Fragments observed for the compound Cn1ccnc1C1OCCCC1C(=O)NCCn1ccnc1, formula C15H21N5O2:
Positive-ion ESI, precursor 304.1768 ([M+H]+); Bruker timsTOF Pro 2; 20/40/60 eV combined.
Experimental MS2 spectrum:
83.061:29(C4H7N2+)  95.061:5(C5H7N2+)  96.068:4(C5H8N2+)  121.076:5(C7H9N2+)  122.061:4(C7H8NO+)  126.056:40(C6H8NO2+)  136.077:7(C8H10NO+)  147.091:9(C9H11N2+)  154.087:68(C8H12NO2+)  165.103:4(C9H13N2O+)
167.118:6(C9H15N2O+)  174.103:4(C10H12N3+)  192.114:4(C10H14N3O+)  193.098:20(C10H13N2O2+)  206.130:6(C11H16N3O+)  236.140:100(C12H18N3O2+)  304.177:43(C15H22N5O2+)
Ion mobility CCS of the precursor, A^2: 160.8
